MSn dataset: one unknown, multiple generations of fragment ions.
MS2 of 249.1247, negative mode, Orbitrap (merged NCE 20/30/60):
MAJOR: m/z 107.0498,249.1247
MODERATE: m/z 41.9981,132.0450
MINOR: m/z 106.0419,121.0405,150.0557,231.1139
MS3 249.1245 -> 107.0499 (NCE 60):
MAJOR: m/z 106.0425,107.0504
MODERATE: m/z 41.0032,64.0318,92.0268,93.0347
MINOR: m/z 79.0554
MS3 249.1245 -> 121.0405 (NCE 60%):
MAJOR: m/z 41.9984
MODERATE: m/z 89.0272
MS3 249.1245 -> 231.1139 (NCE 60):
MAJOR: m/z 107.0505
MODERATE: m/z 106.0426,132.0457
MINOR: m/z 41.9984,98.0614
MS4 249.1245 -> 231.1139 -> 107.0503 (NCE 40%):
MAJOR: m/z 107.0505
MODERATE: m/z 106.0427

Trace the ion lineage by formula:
C13H17N2O3- -(C6H10N2O2)-> C7H7O-
C13H17N2O3- -(H2O)-> C13H15N2O2- -(C6H8N2O)-> C7H7O-
- Adduct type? [M-H]-
- Molecular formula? C13H18N2O3
- Identify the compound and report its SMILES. c1cc(O)c(C)cc1C(=O)NCCCCC(N)=O
